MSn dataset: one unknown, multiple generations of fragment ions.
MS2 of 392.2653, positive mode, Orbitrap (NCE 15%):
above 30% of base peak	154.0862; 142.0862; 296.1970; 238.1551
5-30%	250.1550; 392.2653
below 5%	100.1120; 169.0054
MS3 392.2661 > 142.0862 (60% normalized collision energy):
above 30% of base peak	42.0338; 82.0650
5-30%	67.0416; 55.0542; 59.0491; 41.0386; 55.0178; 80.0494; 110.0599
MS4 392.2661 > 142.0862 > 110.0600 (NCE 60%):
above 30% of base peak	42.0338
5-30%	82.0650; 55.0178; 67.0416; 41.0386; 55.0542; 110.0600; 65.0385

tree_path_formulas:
C20H34N5O3+ -(C13H22N4O)-> C7H12NO2+ -(CH4O)-> C6H8NO+
ADDUCT	[M+H]+
FORMULA	C20H33N5O3
SMILES	CCC1(C)CN(C(=O)NCC2CC(=O)N(CCOC)C2c2cnn(C)c2C)C1
